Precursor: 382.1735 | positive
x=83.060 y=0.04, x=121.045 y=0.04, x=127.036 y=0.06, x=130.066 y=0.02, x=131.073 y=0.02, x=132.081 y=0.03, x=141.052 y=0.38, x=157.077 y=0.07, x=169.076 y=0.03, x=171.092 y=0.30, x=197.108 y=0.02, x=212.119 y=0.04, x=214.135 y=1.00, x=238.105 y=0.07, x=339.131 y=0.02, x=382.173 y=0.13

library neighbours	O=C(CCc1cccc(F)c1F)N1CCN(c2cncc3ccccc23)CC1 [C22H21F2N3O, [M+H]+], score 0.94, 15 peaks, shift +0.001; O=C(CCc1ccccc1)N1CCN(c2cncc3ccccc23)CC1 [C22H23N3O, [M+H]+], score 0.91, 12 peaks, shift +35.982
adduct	[M+H]+
candidate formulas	C22H21F2N3O (+2.5 ppm), C16H32ClN3OS2 (-3.4 ppm), C17H27F3NO3P (-4.8 ppm), C15H18F3N9 (+6.6 ppm), C14H28ClF4N3S (+8.8 ppm); 77 CHNOPSFCl formulas within 10 ppm
formula	C22H21F2N3O
fragments	238.105 C13H14F2NO+, 141.052 C8H7F2+, 127.036 C7H5F2+, 121.045 C8H6F+, 83.060 C4H7N2+
rdbe	13
groups	amide, benzene ring, pyridine, piperazine, aryl fluoride
smiles	O=C(CCc1cc(F)ccc1F)N1CCN(c2cncc3ccccc23)CC1
instrument	Bruker timsTOF Pro 2
collision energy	40 eV
ccs	181.9
